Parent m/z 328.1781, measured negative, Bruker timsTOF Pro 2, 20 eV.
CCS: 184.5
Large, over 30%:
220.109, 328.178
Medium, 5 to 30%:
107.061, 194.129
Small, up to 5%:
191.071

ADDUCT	[M-H]-
CANDIDATE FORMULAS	C17H23N5O2 (+0.6 ppm), C15H28N3O3P (-4.4 ppm), C10H28N5O5P (+7.8 ppm), C17H28FNO2S (+8.8 ppm); 26 CHNOPSFCl formulas within 10 ppm
FORMULA	C17H23N5O2
FRAGMENTS	220.109 C11H14N3O2-; 194.129 C10H16N3O-; 107.061 C6H7N2-
NAME	2-[1-(1-ethyl-3,5-dimethyl-1H-pyrazol-4-yl)-N-methylformamido]-N-(4-methylpyridin-2-yl)acetamide
SMILES	CCn1nc(C)c(C(=O)N(C)CC(=O)Nc2cc(C)ccn2)c1C
